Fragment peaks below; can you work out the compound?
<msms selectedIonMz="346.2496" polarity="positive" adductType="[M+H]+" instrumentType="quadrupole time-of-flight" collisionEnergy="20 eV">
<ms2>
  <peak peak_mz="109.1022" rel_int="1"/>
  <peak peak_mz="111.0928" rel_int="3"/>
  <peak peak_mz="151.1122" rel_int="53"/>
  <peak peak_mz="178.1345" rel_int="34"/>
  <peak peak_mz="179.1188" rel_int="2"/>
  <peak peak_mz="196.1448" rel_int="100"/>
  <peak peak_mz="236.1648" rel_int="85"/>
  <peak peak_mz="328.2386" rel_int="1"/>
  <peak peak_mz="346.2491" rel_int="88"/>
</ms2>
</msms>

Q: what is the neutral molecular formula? C20H31N3O2. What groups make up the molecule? amide; pyrazole. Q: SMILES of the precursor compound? Cc1nn(C)c(C)c1C1OCCC1NC(=O)C=C1CCC(C)(C)CC1.
